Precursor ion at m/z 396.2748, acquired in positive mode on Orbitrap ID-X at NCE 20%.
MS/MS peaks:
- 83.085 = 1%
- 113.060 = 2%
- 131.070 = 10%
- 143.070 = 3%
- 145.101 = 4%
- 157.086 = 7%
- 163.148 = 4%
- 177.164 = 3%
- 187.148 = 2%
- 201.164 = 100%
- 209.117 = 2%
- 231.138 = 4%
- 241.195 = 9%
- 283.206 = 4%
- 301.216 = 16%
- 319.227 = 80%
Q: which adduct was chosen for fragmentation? [M+NH4]+. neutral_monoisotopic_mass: 378.2406. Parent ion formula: C22H38NO5+. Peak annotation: 319.227 C20H31O3+, 301.216 C20H29O2+, 201.164 C15H21+. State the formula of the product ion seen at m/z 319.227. C20H31O3+. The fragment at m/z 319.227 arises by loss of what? C2H7NO2. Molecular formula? C22H34O5. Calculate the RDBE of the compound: 6. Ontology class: Prenol lipids / Diterpenoids. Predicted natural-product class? Terpenoids > Diterpenoids. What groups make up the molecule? carboxylic acid, ester. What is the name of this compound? 17-Acetoxygrindelic acid. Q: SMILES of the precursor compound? CC(=O)OCC1=CCC2C(C)(C)CCCC2(C)C12CCC(C)(CC(=O)O)O2. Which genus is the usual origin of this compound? Grindelia.
